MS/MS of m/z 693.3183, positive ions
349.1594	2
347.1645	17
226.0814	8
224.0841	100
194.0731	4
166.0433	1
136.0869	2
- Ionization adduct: [2M+H]+
- Top-ranked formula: C18H23ClN4O
- Determine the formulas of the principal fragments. 224.0841 C12H15ClNO+, 194.0731 C11H13ClN+
- Contained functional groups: tertiary amine; benzene ring; morpholine; aryl chloride
- Report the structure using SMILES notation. CC1COC(c2cccc(Cl)c2)CN1Cc1nnc2n1CCCC2
- Which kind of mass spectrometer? Bruker timsTOF Pro 2
- CE: 60 eV
- Collision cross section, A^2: 245.3
